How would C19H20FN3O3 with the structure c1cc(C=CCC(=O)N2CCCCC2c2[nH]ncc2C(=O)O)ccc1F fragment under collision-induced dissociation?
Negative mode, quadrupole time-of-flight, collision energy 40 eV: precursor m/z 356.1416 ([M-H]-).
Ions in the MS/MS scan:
67.0297:9, 135.0616:5, 148.0886:5
150.1036:100, 161.0407:3, 194.0932:91
